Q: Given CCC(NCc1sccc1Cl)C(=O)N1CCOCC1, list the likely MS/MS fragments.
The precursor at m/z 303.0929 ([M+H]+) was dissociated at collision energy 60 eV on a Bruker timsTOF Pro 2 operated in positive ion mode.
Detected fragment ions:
78.941 : 5; 87.000 : 6; 94.996 : 3 C5H3S+; 96.003 : 3 C5H4S+
130.972 : 100 C5H4ClS+
CCS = 166.2
